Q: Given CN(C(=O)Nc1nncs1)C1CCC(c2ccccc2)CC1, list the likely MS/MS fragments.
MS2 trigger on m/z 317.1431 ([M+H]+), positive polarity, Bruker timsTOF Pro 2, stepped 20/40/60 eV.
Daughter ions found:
91.054: 999 = C7H7+; 159.118: 330 = C12H15+; 216.139: 186 = C14H18NO+; 317.143: 140 = C16H21N4OS+; 157.102: 102 = C12H13+; 81.070: 83 = C6H9+; 127.992: 76 = C3H2N3OS+; 190.159: 67 = C13H20N+; 117.070: 66 = C9H9+; 102.012: 51 = C2H4N3S+; 79.054: 27 = C6H7+; 129.070: 23 = C10H9+; 159.034: 20 = C4H7N4OS+
CCS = 183.7
